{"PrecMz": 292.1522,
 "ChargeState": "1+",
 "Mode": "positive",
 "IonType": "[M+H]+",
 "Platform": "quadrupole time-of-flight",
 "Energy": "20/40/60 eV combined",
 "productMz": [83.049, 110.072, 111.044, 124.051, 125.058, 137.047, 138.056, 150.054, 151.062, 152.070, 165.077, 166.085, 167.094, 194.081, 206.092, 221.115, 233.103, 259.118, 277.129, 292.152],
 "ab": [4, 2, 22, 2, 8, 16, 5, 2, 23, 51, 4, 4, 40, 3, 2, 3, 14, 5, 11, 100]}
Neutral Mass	291.1444
Precursor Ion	C12H18N7O2+
Fragments	277.129 C11H15N7O2+; 259.118 C11H13N7O+; 167.094 C7H11N4O+; 165.077 C7H9N4O+; 151.062 C6H7N4O+; 137.047 C5H5N4O+
Neutral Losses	CH3 (a methyl radical) to 277.129
Formula	C12H17N7O2
Rdbe	8
Groups	methoxy, aniline nitrogen, morpholine, pyrimidine
Name	5-methoxy-6-[2-(3-methyl-1H-1,2,4-triazol-5-yl)morpholin-4-yl]pyrimidin-4-amine
Smiles	COc1c(N)ncnc1N1CCOC(c2nc(C)n[nH]2)C1
